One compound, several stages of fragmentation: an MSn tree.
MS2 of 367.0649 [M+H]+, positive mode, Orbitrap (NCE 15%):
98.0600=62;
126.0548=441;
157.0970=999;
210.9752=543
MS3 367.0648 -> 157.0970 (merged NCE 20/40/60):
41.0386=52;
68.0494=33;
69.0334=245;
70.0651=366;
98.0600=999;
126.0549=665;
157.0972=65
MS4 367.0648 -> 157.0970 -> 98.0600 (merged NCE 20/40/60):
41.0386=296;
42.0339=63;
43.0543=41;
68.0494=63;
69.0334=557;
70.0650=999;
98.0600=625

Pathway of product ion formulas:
C16H20BrN2O3+ -(C9H7BrO)-> C7H13N2O2+ -(C2H5NO)-> C5H8NO+
{"formula": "C16H19BrN2O3", "smiles": "CN(C(=O)CN1CCCC1=O)C1CCOc2ccc(Br)cc21"}
